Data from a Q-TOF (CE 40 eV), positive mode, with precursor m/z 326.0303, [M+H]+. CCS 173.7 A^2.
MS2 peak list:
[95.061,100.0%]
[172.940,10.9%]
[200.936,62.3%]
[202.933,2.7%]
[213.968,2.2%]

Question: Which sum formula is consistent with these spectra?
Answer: C13H13BrFN3O
Question: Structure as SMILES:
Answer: CN(Cc1cnn(C)c1)C(=O)c1cc(F)cc(Br)c1
Question: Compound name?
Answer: 3-bromo-5-fluoro-N-methyl-N-[(1-methyl-1H-pyrazol-4-yl)methyl]benzamide
